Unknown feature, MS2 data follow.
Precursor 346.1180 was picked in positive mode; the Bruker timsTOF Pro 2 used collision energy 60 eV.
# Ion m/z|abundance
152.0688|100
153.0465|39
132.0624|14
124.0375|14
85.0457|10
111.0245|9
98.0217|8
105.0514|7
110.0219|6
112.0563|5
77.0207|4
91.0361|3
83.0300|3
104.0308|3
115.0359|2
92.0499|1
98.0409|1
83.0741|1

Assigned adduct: [M+H]+. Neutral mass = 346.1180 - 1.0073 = 345.1107 Da.
Q: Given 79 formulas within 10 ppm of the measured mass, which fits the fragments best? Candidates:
C8H15F4N9S 0.0 ppm, 100%
C10H13F2N9O3 -0.6 ppm, 100%
C12H16F5N3O3 -1.3 ppm, 100%
C15H15F4N3O2 +2.0 ppm, 100%
C10H16ClF4N7 +4.5 ppm, 100%
Both C15H15F4N3O2 and C8H15F4N9S annotate the same product ions, yet the formula is C15H15F4N3O2 (+2.0 ppm, RDBE 8).
What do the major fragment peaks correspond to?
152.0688 C6H9F3N+, loss of C9H7FN2O2
132.0624 C6H8F2N+, loss of C9H8F2N2O2
124.0375 C4H5F3N+, loss of C11H11FN2O2
110.0219 C3H3F3N+, loss of C12H13FN2O2
105.0514 C5H7F2+, loss of C10H9F2N3O2
98.0217 C2H3F3N+, loss of C13H13FN2O2
77.0207 C3H3F2+, loss of C12H13F2N3O2
This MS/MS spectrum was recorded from CC(=O)N1CC(Nc2nc3cc(F)ccc3o2)CCC1C(F)(F)F, which has the formula C15H15F4N3O2.
